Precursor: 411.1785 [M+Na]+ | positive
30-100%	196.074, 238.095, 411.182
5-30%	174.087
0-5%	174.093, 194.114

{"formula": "C23H24N4O2", "fragments": "238.095 C12H13N3NaO+, 196.074 C11H11NNaO+, 174.093 C11H12NO+", "smiles": "Cc1ccc(-n2nc(C(=O)NC(C)c3ccc4c(c3)CCC(=O)N4)cc2C)cc1", "name": "5-methyl-1-(4-methylphenyl)-N-[1-(2-oxo-1,2,3,4-tetrahydroquinolin-6-yl)ethyl]-1H-pyrazole-3-carboxamide", "instrument": "Bruker timsTOF Pro 2", "collision_energy": "40 eV", "ccs": "221.9"}
